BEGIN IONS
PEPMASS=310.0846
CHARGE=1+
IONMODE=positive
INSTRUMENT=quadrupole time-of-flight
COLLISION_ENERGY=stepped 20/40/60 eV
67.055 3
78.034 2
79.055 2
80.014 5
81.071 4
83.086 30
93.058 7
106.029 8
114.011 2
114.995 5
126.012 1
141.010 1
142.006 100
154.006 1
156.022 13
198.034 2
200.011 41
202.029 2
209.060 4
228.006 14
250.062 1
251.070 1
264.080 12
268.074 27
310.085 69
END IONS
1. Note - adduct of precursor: [M+H]+
2. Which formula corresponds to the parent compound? C15H16ClNO4
3. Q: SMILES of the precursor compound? O=C(O)COc1ccc(NC(=O)CC2C=CCC2)cc1Cl
4. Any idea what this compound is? 2-{2-chloro-4-[2-(cyclopent-2-en-1-yl)acetamido]phenoxy}acetic acid
